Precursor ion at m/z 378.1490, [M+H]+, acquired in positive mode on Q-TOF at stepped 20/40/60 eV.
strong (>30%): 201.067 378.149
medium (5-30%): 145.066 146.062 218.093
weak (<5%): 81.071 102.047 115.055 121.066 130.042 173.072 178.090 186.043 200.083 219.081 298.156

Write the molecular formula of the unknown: C18H23N3O4S. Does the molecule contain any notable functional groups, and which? amide; methoxy; benzene ring; pyrazole. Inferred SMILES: COc1cccc(-c2cc(C(=O)NC3CCC(S(C)(=O)=O)CC3)[nH]n2)c1. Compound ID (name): N-(4-methanesulfonylcyclohexyl)-3-(3-methoxyphenyl)-1H-pyrazole-5-carboxamide.
